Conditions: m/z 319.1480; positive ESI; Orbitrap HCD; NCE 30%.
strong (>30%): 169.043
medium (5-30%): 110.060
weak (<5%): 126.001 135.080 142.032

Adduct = [M+H]+
Candidate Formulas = C12H25F3N2S2 (-1.3 ppm), C17H22N2O2S (+1.6 ppm), C15H27O3PS (-3.5 ppm); 23 CHNOPSFCl formulas within 5 ppm
Formula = C17H22N2O2S
Fragments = 169.043 C7H9N2OS+
Smiles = Cc1ccc(C(C)C)c(OCCSc2nc(=O)cc(C)[nH]2)c1
